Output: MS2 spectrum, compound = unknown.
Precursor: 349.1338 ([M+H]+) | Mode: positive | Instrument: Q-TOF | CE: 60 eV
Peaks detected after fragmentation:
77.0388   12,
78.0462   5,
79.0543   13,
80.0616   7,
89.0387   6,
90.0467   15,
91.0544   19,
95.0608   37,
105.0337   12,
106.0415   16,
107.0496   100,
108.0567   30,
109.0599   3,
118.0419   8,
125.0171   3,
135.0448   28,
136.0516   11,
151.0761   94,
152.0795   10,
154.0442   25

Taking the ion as [M+H]+, the neutral mass is 349.1338 - 1.0073 = 348.1265 Da.
Taking C16H20N4O3S from the 87 candidates at 10 ppm (+2.6 ppm error, RDBE 9).
Product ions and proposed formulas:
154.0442 C6H8N3S+, loss of C10H13NO3
151.0761 C9H11O2+, loss of C7H10N4OS
135.0448 C8H7O2+, loss of C8H14N4OS
107.0496 C7H7O+, loss of C9H14N4O2S; hydroxybenzyl
106.0415 C5H4N3+, loss of C11H17NO3S
95.0608 C5H7N2+, loss of C11H14N2O3S
91.0544 C7H7+, loss of C9H14N4O3S; benzyl/tropylium
90.0467 C7H6+, loss of C9H15N4O3S
79.0543 C6H7+, loss of C10H14N4O3S
Best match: 2-[(4-amino-6-methylpyrimidin-2-yl)sulfanyl]-N-[(3,4-dimethoxyphenyl)methyl]acetamide (C16H20N4O3S), SMILES COc1ccc(CNC(=O)CSc2nc(C)cc(N)n2)cc1OC
